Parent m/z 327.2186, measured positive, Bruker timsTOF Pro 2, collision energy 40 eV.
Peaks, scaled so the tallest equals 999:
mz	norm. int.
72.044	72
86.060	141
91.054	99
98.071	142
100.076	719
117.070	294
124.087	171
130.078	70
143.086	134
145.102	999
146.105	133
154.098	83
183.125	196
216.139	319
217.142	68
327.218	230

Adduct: [M+H]+
Formula: C19H26N4O
Smiles: CCn1cnnc1C1CN(CC2CCc3ccccc3C2)CCO1
Name: 2-(4-ethyl-4H-1,2,4-triazol-3-yl)-4-[(1,2,3,4-tetrahydronaphthalen-2-yl)methyl]morpholine
